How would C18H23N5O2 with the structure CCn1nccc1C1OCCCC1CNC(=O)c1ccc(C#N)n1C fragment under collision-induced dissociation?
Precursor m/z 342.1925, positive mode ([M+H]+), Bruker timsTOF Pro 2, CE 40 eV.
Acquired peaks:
- 97.065 | 8
- 109.077 | 15
- 133.040 | 90
- 135.092 | 15
- 163.124 | 8
- 181.134 | 100
- 193.134 | 21
Ion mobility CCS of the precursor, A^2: 185.5
